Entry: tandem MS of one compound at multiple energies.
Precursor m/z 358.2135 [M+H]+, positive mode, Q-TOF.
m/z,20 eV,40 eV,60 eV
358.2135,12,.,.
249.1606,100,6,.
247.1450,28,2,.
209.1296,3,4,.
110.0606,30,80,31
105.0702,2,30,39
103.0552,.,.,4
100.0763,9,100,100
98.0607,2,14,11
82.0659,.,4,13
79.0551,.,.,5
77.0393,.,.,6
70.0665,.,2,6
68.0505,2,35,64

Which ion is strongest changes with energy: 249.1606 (C14H21N2O2+) at the low end, 100.0763 (C5H10NO+) at the high end.
MolecularFormula:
C20H27N3O3
In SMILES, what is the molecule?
Cc1cccc(CNC(=O)CN2CCC(OCc3c(C)noc3C)C2)c1
